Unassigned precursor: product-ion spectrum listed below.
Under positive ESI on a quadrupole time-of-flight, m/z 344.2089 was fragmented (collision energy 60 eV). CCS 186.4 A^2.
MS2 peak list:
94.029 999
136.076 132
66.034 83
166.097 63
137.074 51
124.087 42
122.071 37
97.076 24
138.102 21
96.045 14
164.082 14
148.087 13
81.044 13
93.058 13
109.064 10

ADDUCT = [M+H]+
PRECURSOR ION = C18H26N5O2+
FORMULA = C18H25N5O2
SMILES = CC(C)n1cccc1C(=O)N1CCOC(c2ccnc(N(C)C)n2)C1
NAME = N,N-dimethyl-4-{4-[1-(propan-2-yl)-1H-pyrrole-2-carbonyl]morpholin-2-yl}pyrimidin-2-amine
